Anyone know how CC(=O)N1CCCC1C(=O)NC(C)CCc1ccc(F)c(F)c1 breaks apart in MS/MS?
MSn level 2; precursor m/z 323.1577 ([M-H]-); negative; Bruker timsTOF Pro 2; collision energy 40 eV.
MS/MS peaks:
over 30%	281.148 [C15H19F2N2O-], 167.067 [C10H9F2-], 113.072 [C5H9N2O-]
5 to 30%	253.116 [C13H15F2N2O-], 184.095 [C10H12F2N-], 167.072, 141.053 [C8H7F2-], 141.049, 113.020 [C6H3F2-]
up to 5%	253.113, 194.081 [C11H10F2N-], 149.038
